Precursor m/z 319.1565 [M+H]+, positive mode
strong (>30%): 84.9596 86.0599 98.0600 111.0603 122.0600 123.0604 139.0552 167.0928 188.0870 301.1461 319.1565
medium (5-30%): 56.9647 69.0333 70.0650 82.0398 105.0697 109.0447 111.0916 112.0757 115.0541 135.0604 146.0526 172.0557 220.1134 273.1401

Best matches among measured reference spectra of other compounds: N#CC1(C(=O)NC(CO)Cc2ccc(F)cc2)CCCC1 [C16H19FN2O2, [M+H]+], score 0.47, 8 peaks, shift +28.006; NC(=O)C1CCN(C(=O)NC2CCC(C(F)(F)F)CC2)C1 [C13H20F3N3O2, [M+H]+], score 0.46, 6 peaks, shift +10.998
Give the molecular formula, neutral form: C16H19FN4O2
Key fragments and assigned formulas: 167.0928 C7H11N4O+, 111.0603 C7H8F+, 86.0599 C4H8NO+
What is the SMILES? Cc1cc(F)ccc1C(O)Cn1cc(CN2CCCC2=O)nn1
Which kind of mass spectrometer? Orbitrap ID-X, MSn scans merged into one pseudo-MS2
Energy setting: NCE 20/30/40/60 merged
